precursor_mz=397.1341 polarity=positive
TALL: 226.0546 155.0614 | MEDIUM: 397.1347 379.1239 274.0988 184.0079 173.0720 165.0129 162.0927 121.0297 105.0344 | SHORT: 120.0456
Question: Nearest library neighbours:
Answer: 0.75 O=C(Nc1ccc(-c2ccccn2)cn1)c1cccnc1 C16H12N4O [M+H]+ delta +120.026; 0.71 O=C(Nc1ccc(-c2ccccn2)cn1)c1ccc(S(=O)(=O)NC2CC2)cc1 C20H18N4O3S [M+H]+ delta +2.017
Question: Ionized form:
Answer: [M+H]+
Question: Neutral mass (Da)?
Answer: 396.1256
Question: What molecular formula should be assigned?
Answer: C20H20N4O3S
Question: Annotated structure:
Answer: CC(C)NS(=O)(=O)c1ccc(C(=O)Nc2ccc(-c3ccccn3)cn2)cc1
Question: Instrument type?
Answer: Bruker timsTOF Pro 2
Question: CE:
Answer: 40 eV
Question: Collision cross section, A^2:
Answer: 205.6
